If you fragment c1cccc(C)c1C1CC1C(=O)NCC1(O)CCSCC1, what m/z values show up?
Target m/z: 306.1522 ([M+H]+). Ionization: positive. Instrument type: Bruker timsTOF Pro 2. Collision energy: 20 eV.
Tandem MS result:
[113.0424, 18] C6H9S+
[130.0689, 17] C6H12NS+
[131.0859, 5] C10H11+
[141.0697, 2] C11H9+
[159.0812, 100] C11H11O+
[176.1082, 3] C11H14NO+
[288.1419, 80] C17H22NOS+
[306.1522, 4] C17H24NO2S+
Collision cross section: 176.9
